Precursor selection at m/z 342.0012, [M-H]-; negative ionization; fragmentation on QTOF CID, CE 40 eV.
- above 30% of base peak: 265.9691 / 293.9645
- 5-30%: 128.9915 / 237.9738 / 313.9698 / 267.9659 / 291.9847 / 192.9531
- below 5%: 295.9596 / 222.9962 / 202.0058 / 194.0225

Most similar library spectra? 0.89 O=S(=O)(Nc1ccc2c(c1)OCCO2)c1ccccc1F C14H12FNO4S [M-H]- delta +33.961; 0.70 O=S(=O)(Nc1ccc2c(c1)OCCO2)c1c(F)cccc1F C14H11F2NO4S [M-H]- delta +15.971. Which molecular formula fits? C14H11ClFNO4S. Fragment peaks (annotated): 313.9698 C12H6ClFNO4S-, 293.9645 C12H5ClNO4S-, 192.9531 C6H3ClFO2S-, 128.9915 C6H3ClF-. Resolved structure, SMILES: O=S(=O)(Nc1ccc2c(c1)OCCO2)c1ccc(Cl)cc1F. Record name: 4-chloro-N-(2,3-dihydro-1,4-benzodioxin-6-yl)-2-fluorobenzene-1-sulfonamide.
